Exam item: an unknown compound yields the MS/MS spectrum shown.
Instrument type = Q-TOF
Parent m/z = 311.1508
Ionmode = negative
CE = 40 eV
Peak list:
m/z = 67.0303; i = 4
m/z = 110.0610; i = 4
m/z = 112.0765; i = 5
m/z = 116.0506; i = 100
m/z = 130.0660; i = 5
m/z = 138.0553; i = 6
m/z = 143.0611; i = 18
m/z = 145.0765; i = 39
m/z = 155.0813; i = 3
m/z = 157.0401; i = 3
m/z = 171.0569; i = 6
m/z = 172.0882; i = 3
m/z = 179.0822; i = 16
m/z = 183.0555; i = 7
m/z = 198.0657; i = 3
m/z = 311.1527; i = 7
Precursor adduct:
[M-H]-
Predicted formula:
C17H20N4O2
Structure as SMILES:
O=C1CCCCC(C(=O)NCc2ccccc2-n2cccn2)N1
